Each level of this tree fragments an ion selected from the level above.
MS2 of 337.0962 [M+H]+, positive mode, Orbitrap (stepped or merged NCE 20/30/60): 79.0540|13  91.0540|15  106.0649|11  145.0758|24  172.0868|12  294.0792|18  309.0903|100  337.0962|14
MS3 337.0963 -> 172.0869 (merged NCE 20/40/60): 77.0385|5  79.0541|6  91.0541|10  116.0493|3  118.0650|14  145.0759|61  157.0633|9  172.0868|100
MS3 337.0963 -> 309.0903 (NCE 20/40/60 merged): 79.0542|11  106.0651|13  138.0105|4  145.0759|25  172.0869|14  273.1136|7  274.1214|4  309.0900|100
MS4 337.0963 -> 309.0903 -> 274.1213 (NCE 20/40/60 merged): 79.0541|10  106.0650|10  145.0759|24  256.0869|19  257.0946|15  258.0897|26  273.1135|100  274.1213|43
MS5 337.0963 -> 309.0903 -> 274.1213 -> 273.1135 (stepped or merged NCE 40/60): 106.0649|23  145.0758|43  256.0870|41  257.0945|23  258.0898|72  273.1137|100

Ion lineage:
C17H14ClN6+ -(N2)-> C17H14ClN4+ -(Cl)-> C17H14N4+ -(H)-> C17H13N4+
Formula	C17H13ClN6
Smiles	Cc1ccc(-n2nnnc2-c2cnn(-c3ccc(Cl)cc3)c2)cc1
